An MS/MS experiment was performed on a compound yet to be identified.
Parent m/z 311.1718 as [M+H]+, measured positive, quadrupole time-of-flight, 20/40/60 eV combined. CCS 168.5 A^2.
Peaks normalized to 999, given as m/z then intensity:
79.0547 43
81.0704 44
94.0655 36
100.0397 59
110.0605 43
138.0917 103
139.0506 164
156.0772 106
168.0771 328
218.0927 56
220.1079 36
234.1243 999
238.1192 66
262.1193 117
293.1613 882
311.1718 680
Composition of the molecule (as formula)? C14H22N4O4
Give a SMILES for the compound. CNC(=O)CC1(O)CCCN(c2nc(OC)cc(OC)n2)C1
